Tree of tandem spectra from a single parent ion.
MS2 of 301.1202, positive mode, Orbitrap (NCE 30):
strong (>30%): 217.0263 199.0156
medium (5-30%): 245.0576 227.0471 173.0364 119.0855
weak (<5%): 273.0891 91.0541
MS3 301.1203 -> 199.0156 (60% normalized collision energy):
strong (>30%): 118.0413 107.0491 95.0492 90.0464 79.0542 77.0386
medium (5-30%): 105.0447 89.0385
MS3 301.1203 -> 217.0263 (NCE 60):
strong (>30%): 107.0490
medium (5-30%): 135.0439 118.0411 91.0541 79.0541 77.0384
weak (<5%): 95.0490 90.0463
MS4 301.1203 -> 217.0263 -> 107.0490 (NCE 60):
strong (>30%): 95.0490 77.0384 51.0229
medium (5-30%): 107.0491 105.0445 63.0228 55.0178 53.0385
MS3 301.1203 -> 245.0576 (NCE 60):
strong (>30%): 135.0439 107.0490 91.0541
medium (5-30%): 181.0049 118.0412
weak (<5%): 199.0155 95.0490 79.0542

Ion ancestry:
C14H22O5P+ -(C4H8)-> C10H14O5P+
1. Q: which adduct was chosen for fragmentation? [M+H]+
2. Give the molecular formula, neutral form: C14H21O5P
3. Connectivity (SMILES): CCOC(=O)c1ccc(CP(=O)(OCC)OCC)cc1
